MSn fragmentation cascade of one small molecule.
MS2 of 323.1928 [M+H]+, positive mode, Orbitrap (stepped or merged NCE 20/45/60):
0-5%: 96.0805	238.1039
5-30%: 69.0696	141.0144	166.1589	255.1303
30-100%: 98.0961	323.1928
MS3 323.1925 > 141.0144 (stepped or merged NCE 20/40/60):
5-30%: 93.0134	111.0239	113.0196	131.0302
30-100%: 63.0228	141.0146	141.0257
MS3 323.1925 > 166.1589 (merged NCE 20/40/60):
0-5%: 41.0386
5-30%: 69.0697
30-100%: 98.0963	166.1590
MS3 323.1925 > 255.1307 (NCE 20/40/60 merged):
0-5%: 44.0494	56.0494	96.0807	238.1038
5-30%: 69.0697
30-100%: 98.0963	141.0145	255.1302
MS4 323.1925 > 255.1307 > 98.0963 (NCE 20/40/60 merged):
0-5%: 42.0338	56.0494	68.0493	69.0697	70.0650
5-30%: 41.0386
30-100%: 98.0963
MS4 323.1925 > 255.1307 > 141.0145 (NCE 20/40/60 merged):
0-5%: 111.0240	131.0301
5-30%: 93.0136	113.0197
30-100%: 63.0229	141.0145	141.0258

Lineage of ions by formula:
C18H25F2N2O+ -(C11H22N2)-> C7H3F2O+
C18H25F2N2O+ -(C7H5F2NO)-> C11H20N+
C18H25F2N2O+ -(C5H8)-> C13H17F2N2O+ -(C7H5F2NO)-> C6H12N+
C18H25F2N2O+ -(C5H8)-> C13H17F2N2O+ -(C6H14N2)-> C7H3F2O+
Formula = C18H24F2N2O
Smiles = O=C(NCC1CCN(C2CCCC2)CC1)c1c(F)cccc1F
